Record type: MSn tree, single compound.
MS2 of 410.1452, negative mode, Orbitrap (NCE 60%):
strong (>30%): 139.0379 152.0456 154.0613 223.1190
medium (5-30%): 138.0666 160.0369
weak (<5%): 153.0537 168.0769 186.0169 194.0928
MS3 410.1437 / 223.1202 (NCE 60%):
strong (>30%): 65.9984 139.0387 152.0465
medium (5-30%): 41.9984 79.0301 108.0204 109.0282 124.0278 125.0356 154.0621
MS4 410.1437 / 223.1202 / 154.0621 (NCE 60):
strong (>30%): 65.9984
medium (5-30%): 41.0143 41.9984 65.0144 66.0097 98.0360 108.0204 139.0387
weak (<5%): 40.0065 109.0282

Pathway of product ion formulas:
C18H19F3N5O3-, minus C8H4F3NO gives C10H15N4O2-, minus C4H7N gives C6H8N3O2-
Question: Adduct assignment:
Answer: [M-H]-
Question: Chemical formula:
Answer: C18H20F3N5O3
Question: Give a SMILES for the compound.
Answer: COc1cc(N2CCN(C(=O)Nc3cccc(C(F)(F)F)c3)CC2)nc(OC)n1
